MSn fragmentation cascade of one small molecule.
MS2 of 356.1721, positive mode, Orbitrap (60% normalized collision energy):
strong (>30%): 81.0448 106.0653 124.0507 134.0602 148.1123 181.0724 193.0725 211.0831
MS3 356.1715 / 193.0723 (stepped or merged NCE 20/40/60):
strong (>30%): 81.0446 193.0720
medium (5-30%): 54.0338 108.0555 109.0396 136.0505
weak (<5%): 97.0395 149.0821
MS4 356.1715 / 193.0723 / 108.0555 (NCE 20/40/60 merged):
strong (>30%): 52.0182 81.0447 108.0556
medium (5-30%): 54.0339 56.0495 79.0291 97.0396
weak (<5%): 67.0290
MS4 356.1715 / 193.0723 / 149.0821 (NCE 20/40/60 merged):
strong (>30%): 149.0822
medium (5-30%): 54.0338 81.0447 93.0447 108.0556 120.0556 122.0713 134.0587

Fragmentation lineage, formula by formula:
C18H22N5O3+, minus C10H13NO gives C8H9N4O2+, minus CO2 gives C7H9N4+
Precursor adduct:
[M+H]+
Give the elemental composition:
C18H21N5O3
Assign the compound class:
Purines and purine derivatives
Compound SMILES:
CC(C)c1ccc(NC(=O)Cn2cnc3c2c(=O)n(C)c(=O)n3C)cc1
